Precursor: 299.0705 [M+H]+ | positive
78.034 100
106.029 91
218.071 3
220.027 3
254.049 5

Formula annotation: C15H11ClN4O
Formula, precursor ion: C15H12ClN4O+
Peak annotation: 220.027 C10H7ClN3O+, 106.029 C6H4NO+, 78.034 C5H4N+
Output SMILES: O=C(Nc1cccc(Cl)c1-n1cccn1)c1cccnc1
Instrument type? Bruker timsTOF Pro 2
Energy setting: 40 eV
CCS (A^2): 165.5
